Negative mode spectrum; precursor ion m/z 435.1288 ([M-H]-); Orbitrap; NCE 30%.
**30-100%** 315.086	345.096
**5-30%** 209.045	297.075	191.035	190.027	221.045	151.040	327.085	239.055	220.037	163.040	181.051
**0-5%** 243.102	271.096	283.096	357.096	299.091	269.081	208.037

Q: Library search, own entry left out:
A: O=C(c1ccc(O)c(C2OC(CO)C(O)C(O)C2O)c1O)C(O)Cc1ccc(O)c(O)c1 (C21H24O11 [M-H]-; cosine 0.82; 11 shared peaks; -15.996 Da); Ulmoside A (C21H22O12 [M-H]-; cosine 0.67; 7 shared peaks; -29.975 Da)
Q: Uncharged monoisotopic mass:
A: 436.1369
Q: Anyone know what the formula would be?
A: C21H24O10
Q: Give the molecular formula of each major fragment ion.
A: 345.096 C18H17O7-, 315.086 C17H15O6-, 209.045 C10H9O5-
Q: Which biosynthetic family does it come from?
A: Shikimates and Phenylpropanoids / Flavonoids
Q: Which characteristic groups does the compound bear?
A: ketone; phenol; alcohol; benzene ring
Q: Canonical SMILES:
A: O=C(c1ccc(O)c(C2OC(CO)C(O)C(O)C2O)c1O)C(O)Cc1ccc(O)cc1
Q: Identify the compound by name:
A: Coatlin A
